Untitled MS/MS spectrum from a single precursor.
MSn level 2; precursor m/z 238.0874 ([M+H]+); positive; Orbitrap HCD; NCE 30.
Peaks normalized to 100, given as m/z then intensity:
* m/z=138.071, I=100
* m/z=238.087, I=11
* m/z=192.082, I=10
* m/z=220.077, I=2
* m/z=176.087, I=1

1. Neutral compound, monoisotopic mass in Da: 237.0801
2. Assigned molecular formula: C12H12FNO3
3. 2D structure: O=C(O)C1CC(=O)N(c2ccc(C)c(F)c2)C1
